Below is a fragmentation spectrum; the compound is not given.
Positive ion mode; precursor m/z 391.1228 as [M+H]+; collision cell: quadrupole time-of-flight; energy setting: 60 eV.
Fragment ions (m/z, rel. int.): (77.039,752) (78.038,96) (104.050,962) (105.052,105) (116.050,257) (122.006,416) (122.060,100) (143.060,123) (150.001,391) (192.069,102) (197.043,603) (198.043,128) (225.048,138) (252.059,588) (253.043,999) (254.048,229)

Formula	C21H18N4O2S
Groups	amide; benzene ring; pyridine; thiophene; pyrazole
Name	N-[2-(2-oxo-1,2-dihydropyridin-1-yl)ethyl]-1-phenyl-3-(thiophen-2-yl)-1H-pyrazole-4-carboxamide
Smiles	O=C(NCCn1ccccc1=O)c1cn(-c2ccccc2)nc1-c1cccs1
